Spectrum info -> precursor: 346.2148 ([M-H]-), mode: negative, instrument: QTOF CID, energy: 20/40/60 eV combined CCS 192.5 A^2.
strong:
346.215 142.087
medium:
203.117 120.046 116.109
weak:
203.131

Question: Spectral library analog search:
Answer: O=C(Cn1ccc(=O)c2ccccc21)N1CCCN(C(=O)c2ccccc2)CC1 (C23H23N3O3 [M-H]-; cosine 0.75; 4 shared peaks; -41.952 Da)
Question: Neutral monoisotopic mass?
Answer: 347.2209
Question: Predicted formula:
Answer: C19H29N3O3
Question: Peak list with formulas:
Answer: 142.087 C7H12NO2-, 120.046 C7H6NO-, 116.109 C6H14NO-
Question: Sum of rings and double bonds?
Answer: 7
Question: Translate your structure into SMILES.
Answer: CC(C)C(C)(CO)NC(=O)NC1CCN(C(=O)c2ccccc2)CC1
